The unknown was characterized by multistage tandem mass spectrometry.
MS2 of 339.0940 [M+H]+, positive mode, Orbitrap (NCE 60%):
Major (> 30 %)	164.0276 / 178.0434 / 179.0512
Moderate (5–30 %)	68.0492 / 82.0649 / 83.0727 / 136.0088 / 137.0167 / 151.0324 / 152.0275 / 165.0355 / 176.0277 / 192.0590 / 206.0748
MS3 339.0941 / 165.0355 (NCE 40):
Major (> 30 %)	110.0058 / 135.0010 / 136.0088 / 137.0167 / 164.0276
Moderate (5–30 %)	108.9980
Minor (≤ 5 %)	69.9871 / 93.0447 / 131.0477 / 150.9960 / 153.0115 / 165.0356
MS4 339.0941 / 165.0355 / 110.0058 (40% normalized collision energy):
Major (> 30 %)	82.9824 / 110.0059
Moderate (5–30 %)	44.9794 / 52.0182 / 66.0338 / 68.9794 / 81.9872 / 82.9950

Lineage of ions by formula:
C14H19N4O2S2+, minus C7H12NO2S gives C7H7N3S+, minus C2H3N2 gives C5H4NS+
{"formula": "C14H18N4O2S2", "smiles": "O=S(=O)(C1CC1)N1CCCN(c2ncnc3sccc23)CC1"}
